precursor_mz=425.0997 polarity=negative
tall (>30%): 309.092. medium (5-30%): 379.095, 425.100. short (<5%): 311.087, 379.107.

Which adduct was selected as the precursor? [M+HCOO]-. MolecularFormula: C15H19F3N2O4S. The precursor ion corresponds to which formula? C16H20F3N2O6S-. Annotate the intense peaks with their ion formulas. 379.095 C15H18F3N2O4S-; 309.092 C14H17N2O4S-. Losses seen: CH2O2 (formic acid from the adduct) to 379.095. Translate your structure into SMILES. CN(C)C(=O)c1cccc(S(=O)(=O)N2CCC(O)(C(F)(F)F)CC2)c1. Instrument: Bruker timsTOF Pro 2. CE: 20 eV. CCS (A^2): 185.0.
